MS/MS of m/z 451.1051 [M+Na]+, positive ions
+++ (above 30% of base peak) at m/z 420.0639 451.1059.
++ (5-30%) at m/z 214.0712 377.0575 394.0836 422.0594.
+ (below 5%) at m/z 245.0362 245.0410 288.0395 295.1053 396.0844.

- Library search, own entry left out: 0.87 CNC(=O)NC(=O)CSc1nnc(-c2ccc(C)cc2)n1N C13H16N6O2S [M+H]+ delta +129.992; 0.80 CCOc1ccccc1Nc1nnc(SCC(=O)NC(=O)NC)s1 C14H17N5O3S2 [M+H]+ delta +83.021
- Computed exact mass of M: 428.1154
- Empirical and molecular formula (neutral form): C20H20N4O5S
- Report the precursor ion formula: C20H20N4NaO5S+
- Putative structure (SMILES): CNC(=O)NC(=O)C(Sc1nnc(-c2cc(OC)cc(OC)c2)o1)c1ccccc1
- Instrument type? Bruker timsTOF Pro 2
- Energy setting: 20 eV
- Collision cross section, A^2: 213.4
